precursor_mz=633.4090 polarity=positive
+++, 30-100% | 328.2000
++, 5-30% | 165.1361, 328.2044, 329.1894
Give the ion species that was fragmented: [2M+Na]+. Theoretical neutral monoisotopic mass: 305.2103. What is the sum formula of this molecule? C17H27N3O2. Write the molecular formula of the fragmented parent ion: C34H54N6NaO4+. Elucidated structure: COc1ccccc1CNC(=O)N1CCCCC1CN(C)C. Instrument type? Bruker timsTOF Pro 2. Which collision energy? stepped 20/40/60 eV. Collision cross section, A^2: 249.9.
